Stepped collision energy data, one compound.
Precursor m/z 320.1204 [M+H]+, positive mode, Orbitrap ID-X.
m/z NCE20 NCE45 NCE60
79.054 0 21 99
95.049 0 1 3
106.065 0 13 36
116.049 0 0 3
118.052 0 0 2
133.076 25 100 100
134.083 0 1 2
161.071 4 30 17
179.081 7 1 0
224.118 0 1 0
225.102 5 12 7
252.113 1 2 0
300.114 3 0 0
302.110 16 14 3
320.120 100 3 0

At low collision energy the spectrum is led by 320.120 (C16H16F2N3O2+); at high energy, 133.076 (C8H9N2+) takes over.
Top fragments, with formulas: 302.110 C16H14F2N3O+, 161.071 C9H9N2O+, 133.076 C8H9N2+, 79.054 C6H7+
Formula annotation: C16H15F2N3O2
Translate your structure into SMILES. O=C(Nc1cccc(OC(F)F)c1)c1ncnc2c1CCCC2
